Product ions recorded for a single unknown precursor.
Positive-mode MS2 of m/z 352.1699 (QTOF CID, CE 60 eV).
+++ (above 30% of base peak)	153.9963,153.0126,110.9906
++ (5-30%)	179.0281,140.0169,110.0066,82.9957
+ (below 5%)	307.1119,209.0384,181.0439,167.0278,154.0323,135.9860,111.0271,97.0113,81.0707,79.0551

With [M+H]+ as the ion type, we get M = 352.1699 - 1.0073 = 351.1626.
The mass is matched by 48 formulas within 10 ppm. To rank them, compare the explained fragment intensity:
C17H25N3O3S +2.7 ppm, 100%
C11H26N7O2PS +5.7 ppm, 93%
C10H22FN9O2S +7.1 ppm, 92%
Top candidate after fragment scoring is C17H25N3O3S at +2.7 ppm with RDBE 7.
Product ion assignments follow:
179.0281 C8H7N2OS+, loss of C9H19NO2
153.9963 C6H4NO2S+, loss of C11H22N2O
153.0126 C6H5N2OS+, loss of C11H21NO2
110.9906 C5H3OS+, loss of C12H23N3O2
110.0066 C5H4NS+, loss of C12H22N2O3
Fragment-to-structure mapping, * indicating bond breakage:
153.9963 *C(=O)c1ccc(C(N)=O)s1
Compound: CN(C)CC1COC2(CCCC2)CN1C(=O)c1ccc(C(N)=O)s1; Formula: C17H25N3O3S
